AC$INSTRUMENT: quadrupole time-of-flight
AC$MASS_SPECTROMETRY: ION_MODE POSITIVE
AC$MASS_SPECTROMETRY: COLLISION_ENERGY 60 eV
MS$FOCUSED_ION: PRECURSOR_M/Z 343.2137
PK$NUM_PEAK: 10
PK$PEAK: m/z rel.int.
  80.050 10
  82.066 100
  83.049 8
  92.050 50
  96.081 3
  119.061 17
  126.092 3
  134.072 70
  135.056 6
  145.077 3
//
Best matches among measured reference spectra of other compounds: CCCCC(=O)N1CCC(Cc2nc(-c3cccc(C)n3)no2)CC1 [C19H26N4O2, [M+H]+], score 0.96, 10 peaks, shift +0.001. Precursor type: [M+H]+. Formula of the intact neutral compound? C19H26N4O2. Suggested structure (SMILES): Cc1cccc(-c2noc(CC3CCN(C(=O)CC(C)C)CC3)n2)n1.
